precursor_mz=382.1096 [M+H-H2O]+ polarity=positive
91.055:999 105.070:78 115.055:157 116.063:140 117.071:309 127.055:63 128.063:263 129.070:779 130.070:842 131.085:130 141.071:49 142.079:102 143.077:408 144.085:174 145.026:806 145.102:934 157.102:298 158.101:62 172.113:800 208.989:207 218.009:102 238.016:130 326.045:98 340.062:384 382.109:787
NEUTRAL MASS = 399.1116
FORMULA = C19H20F3NO3S
DIAGNOSTIC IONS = 91.055 = benzyl/tropylium
SMILES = c1ccccc1CN(C(CO)C1CC1)S(=O)(=O)c1ccccc1C(F)(F)F
INSTRUMENT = Bruker timsTOF Pro 2
COLLISION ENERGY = 20/40/60 eV combined
CCS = 173.0
